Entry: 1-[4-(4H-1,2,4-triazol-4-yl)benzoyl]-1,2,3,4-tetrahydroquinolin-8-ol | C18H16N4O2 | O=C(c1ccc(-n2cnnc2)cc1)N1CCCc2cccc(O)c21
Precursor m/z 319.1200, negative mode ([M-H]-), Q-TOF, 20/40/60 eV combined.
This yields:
68.026  0.21 C2H2N3-
117.046  0.05
144.057  0.76 C8H6N3-
146.061  0.03 C9H8NO-
174.056  0.24 C10H8NO2-
319.121  1.00 C18H15N4O2-
